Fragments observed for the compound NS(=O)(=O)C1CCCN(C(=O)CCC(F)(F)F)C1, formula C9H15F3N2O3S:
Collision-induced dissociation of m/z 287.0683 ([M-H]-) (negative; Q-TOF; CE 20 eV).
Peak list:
79.9813 31 H2NO2S-
163.0547 100 C5H11N2O2S-
267.0633 11 C9H13F2N2O3S-
287.0690 66 C9H14F3N2O3S-
